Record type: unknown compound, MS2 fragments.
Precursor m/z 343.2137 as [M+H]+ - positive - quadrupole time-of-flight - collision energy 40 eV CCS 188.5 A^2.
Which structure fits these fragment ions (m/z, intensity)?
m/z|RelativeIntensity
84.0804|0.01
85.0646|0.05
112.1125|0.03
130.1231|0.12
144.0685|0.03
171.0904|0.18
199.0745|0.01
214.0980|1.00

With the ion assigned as [M+H]+, the free molecule has mass 343.2137 - 1.0073 = 342.2064.
Candidates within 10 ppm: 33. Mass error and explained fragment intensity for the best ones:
C10H28FN8O2P +2.2 ppm, 99%
C19H26N4O2 +2.5 ppm, 100%
C11H30N6O4S +4.4 ppm, 98%
With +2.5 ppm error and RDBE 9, C19H26N4O2 fits the fragments better than the alternatives.
Reading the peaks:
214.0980 C12H12N3O+, loss of C7H15NO
171.0904 C11H11N2+, loss of C8H16N2O2
130.1231 C7H16NO+, loss of C12H11N3O
112.1125 C7H14N+, loss of C12H13N3O2
85.0646 C5H9O+, loss of C14H18N4O
Spectrum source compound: CCN(CC1CCCO1)C(=O)NC(C)c1cccc(-n2ccnc2)c1, C19H26N4O2.
Some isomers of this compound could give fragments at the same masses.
